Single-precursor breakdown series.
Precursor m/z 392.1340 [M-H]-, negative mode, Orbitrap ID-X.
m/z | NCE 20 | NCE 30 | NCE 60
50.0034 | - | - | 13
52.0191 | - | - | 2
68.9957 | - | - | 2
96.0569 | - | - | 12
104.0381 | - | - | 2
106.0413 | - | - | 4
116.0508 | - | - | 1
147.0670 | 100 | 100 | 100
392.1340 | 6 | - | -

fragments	147.0670 C7H7N4-
formula	C18H18F3N5O2
smiles	Cc1cc2nccc(NC(=O)NCc3ccc(COCC(F)(F)F)cc3)n2n1
